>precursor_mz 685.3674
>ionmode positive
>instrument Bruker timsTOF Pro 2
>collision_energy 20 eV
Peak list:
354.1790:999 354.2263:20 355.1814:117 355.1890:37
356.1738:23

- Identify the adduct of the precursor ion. [2M+Na]+
- Mass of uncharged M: 331.1896
- Formula: C18H25N3O3
- Write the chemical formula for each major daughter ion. 354.1790 C18H25N3NaO3+
